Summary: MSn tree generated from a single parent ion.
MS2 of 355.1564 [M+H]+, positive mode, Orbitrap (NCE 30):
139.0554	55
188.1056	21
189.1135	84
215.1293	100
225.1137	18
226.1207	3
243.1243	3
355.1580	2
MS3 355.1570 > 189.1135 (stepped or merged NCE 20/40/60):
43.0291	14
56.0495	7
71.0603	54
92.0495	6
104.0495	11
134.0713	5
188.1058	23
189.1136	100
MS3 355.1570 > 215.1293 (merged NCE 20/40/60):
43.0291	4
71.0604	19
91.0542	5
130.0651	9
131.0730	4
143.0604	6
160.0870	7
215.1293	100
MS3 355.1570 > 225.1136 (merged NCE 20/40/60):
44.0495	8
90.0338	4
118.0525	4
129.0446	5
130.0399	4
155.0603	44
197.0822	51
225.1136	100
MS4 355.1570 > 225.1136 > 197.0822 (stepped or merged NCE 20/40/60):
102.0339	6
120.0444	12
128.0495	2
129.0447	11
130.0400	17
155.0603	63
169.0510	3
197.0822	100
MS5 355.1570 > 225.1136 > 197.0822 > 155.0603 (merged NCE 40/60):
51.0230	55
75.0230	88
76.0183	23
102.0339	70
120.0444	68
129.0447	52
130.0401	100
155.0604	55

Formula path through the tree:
C19H20FN4O2+ -(C9H7FO2)-> C10H13N4+
C19H20FN4O2+ -(C7H5FO2)-> C12H15N4+
C19H20FN4O2+ -(C6H7FO2)-> C13H13N4+ -(C2H4)-> C11H9N4+ -(CH2N2)-> C10H7N2+
Question: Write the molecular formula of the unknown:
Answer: C19H19FN4O2
Question: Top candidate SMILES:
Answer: CCc1nc(-c2ccccc2NC(=O)C(C)Oc2ccccc2F)n[nH]1
Question: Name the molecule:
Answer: N-[2-(3-ethyl-1H-1,2,4-triazol-5-yl)phenyl]-2-(2-fluorophenoxy)propanamide
